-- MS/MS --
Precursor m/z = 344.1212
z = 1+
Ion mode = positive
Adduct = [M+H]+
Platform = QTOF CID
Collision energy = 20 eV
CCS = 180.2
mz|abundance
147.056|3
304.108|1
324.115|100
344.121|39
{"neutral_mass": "343.1132", "formula": "C18H15F2N3O2", "fragments": "324.115 C18H15FN3O2+", "groups": "amide; benzene ring", "smiles": "c12ccccc1n(CC(=O)Nc1cccc(C(C)(F)F)c1)ncc2=O"}
